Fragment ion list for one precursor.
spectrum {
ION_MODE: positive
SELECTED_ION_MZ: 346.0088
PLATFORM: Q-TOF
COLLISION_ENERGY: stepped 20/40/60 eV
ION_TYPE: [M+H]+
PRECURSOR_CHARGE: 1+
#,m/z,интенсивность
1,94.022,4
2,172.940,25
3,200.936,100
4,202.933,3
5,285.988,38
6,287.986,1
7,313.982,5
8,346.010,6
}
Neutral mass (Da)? 345.0012
Precursor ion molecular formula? C13H14BrFNO4+
Which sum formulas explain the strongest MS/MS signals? 285.988 C11H10BrFNO2+; 200.936 C7H3BrFO+; 172.940 C6H3BrF+
Which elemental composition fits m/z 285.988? C11H10BrFNO2+
Anyone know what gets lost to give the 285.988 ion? C2H4O2
Formula: C13H13BrFNO4
How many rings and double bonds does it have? 7
Please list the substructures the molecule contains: ester; amide; alcohol; methoxy; benzene ring; pyrrolidine; aryl fluoride
Assigned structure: COC(=O)C1CC(O)CN1C(=O)c1cc(Br)ccc1F
Title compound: methyl (2S,4R)-1-(5-bromo-2-fluorobenzoyl)-4-hydroxypyrrolidine-2-carboxylate
